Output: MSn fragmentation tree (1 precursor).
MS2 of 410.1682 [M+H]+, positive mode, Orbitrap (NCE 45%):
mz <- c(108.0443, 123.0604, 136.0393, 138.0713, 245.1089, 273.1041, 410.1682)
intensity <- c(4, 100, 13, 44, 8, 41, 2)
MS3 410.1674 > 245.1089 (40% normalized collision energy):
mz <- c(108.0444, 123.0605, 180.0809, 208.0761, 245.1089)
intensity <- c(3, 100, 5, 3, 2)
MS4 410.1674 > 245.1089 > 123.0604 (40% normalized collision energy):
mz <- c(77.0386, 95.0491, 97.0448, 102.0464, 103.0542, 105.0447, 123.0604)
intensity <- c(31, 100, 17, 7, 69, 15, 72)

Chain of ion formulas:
C23H22F2N3O2+ -(C9H8FNO)-> C14H14FN2O+ -(C6H6N2O)-> C8H8F+
{"formula": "C23H21F2N3O2", "smiles": "C(=O)(NCc1ccc(F)c(C)c1)c1cncc(C(=O)NCc2ccc(F)c(C)c2)c1"}
